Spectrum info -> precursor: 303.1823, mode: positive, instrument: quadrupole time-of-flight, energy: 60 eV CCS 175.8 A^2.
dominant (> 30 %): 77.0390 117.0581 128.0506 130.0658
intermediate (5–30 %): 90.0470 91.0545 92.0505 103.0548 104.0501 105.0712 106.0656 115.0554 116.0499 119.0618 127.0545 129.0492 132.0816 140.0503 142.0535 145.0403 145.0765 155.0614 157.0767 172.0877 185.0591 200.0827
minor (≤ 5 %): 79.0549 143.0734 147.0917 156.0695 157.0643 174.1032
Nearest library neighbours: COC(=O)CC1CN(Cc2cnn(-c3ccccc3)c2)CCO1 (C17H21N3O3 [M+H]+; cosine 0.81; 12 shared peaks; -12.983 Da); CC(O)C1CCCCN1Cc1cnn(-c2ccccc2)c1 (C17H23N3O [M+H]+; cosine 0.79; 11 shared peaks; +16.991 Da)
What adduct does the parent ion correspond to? [M+H]+
Suggest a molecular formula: C16H22N4O2
Diagnostic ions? 77.0390 = phenyl
Which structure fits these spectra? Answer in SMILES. Cc1cn(-c2ccccc2)nc1NC(=O)NCC(O)C(C)C
